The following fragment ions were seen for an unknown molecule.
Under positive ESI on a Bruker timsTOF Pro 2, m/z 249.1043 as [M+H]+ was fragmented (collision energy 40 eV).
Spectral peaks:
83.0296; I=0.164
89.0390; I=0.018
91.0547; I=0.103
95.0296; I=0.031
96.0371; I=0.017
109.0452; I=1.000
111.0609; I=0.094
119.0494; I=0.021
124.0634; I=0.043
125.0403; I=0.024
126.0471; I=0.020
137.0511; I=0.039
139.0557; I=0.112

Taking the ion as [M+H]+, the neutral mass is 249.1043 - 1.0073 = 248.0970 Da.
Accurate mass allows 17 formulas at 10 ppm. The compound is C13H13FN2O2 (+3.7 ppm, 8 rings plus double bonds).
Sub-formulas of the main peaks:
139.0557 C8H8FO+, loss of C5H6N2O
111.0609 C7H8F+, loss of C6H6N2O2
109.0452 C7H6F+, loss of C6H8N2O2; fluorobenzyl
91.0547 C7H7+, loss of C6H7FN2O2
83.0296 C5H4F+, loss of C8H10N2O2
Likely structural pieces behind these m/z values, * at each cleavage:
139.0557 *COc1ccc(C)c(F)c1
111.0609 *c1ccc(C)c(F)c1
109.0452 *c1ccc(C)c(F)c1
91.0547 *c1ccc(C)c(*)c1
Correct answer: Cc1ccc(OCc2nc(C3CC3)no2)cc1F with formula C13H13FN2O2
